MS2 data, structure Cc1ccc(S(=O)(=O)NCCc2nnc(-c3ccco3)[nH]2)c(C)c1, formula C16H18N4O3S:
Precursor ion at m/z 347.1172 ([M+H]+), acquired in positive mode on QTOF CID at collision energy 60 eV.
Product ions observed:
[77.0398,57] C6H5+|[79.0555,53]|[81.0458,3] C4H5N2+|[91.0555,8] C7H7+|[94.0298,7]|[103.0554,50] C8H7+|[105.0708,100] C8H9+|[120.0567,3] C6H6N3+|[134.0724,5] C7H8N3+|[148.0510,4] C7H6N3O+|
[149.0589,16]|[162.0668,4] C8H8N3O+
CCS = 179.5
